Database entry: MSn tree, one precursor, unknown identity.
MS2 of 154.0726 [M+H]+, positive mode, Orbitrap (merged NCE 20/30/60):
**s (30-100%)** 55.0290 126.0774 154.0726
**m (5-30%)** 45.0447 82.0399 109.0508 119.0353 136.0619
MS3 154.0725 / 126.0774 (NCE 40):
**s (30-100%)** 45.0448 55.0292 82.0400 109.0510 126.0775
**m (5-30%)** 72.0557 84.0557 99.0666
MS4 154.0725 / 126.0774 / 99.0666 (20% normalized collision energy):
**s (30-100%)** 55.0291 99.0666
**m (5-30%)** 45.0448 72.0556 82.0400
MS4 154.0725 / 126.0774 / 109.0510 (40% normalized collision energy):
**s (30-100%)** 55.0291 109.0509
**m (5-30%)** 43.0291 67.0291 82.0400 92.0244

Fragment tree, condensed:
C5H8N5O+, minus CO gives C4H8N5+, minus CHN gives C3H7N4+
C5H8N5O+, minus CO gives C4H8N5+, minus H3N gives C4H5N4+
Formula	C5H7N5O
Smiles	Nc1ncnc(N)c1NC=O
Name	FAPy-adenine
